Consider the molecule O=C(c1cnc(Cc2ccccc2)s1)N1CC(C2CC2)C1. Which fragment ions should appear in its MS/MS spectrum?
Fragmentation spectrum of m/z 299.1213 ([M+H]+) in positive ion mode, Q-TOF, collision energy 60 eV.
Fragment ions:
big peaks (over 30%):
91.055 [C7H7+], 96.999 [C4H3NS+], 124.994 [C5H3NOS+]
mid-size peaks (5 to 30%):
68.980 [C3HS+], 69.988, 77.039 [C6H5+], 79.055 [C6H7+], 81.046, 98.006 [C4H4NS+], 110.006 [C5H4NS+], 125.017 [C5H5N2S+], 135.027, 153.012 [C6H5N2OS+], 174.038 [C10H8NS+], 175.045 [C10H9NS+]
small peaks (up to 5%):
84.999 [C3H3NS+], 118.066, 147.027
